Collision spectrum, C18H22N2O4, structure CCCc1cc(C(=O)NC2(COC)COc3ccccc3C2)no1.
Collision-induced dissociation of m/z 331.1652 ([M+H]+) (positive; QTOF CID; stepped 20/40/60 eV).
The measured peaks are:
- Dominant (over 30%): 299.139,145.065,131.050
- Intermediate (5 to 30%): 331.166,155.082,138.056,133.065,127.055,117.070,115.055,107.050,91.055
- Minor (up to 5%): 177.092,105.070,77.039,71.050
Ion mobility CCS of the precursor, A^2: 179.9
